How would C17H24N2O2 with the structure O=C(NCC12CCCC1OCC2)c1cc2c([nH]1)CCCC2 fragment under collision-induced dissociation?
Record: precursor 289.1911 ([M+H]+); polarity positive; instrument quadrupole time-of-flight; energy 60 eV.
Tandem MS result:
MZ|rel. int.
77.040|149
79.055|58
80.050|24
91.055|174
92.050|37
93.071|128
103.055|45
118.066|86
120.082|254
148.076|999
